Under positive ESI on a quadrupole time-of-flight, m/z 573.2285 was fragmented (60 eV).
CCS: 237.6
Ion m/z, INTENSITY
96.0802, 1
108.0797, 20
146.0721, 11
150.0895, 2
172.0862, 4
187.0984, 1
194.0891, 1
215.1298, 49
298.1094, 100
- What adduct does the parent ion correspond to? [2M+Na]+
- Assigned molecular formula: C12H21NO4S
- Peak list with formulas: 298.1094 C12H21NNaO4S+; 108.0797 C7H10N+
- Deduced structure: O=C(CS(=O)(=O)C1CCOCC1)N1CCCCC1
